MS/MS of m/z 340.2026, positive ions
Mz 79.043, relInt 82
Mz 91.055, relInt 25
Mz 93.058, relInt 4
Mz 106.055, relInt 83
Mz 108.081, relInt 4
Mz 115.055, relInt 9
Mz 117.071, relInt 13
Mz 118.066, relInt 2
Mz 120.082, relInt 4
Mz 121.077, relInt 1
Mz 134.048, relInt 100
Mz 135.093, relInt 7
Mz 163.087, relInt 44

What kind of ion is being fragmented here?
[M+H]+
Molecular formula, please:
C20H25N3O2
Precursor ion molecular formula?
C20H26N3O2+
How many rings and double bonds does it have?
10
Top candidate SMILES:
CCC(NC(=O)N1CCOC(Cc2ccccc2)C1)c1ccncc1
Which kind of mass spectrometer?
Bruker timsTOF Pro 2
Collision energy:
60 eV
Collision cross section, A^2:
189.7
